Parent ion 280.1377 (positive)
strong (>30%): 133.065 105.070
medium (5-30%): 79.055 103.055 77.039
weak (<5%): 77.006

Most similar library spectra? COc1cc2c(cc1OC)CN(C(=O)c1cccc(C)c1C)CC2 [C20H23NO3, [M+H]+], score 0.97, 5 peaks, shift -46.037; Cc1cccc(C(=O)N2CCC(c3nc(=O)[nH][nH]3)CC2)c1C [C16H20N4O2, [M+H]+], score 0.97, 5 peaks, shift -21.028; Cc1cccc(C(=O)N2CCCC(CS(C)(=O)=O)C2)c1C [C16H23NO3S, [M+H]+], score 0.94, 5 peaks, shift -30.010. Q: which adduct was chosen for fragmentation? [M+H]+. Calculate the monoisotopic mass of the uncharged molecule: 279.1293. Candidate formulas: C10H16F3N5O (-1.0 ppm), C15H21NO2S (+4.0 ppm), C12H19F2NO4 (+7.9 ppm); 15 CHNOPSFCl formulas within 10 ppm. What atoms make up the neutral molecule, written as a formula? C15H21NO2S. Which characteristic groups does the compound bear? amide; benzene ring. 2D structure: Cc1cccc(C(=O)N2CCS(=O)C(C)(C)C2)c1C. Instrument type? Bruker timsTOF Pro 2. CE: 40 eV. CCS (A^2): 164.2.
